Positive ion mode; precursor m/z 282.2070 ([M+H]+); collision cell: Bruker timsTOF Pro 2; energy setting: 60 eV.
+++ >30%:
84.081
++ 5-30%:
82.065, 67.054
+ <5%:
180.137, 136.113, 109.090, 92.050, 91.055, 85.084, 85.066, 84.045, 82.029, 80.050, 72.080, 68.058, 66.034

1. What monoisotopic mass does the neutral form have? 281.1991
2. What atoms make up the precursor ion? C16H28NO3+
3. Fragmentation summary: 84.081 C5H10N+; 82.065 C5H8N+; 67.054 C5H7+
4. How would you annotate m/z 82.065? C5H8N+
5. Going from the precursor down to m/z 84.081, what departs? C11H18O3
6. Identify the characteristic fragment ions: 84.081 = tetrahydropyridinium (piperidine type)
7. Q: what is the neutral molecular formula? C16H27NO3
8. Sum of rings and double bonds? 4
9. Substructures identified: amide, piperidine
10. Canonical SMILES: O=C(CCC1CC1)N1CCC(OCC2CCCO2)CC1
11. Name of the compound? 3-cyclopropyl-1-{4-[(oxolan-2-yl)methoxy]piperidin-1-yl}propan-1-one
